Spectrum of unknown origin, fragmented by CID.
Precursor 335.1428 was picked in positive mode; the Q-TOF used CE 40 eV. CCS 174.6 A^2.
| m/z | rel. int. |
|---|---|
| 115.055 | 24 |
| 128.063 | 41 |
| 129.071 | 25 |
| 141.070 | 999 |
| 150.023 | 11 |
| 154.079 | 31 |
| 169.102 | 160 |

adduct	[M+H]+
precursor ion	C17H23N2O3S+
fragments	169.102 C13H13+; 154.079 C12H10+; 141.070 C11H9+; 128.063 C10H8+
formula	C17H22N2O3S
rdbe	8
groups	amide; sulfonamide; benzene ring
smiles	CC(Cc1ccc2ccccc2c1)NC(=O)CS(=O)(=O)N(C)C
name	2-(dimethylsulfamoyl)-N-[1-(naphthalen-2-yl)propan-2-yl]acetamide
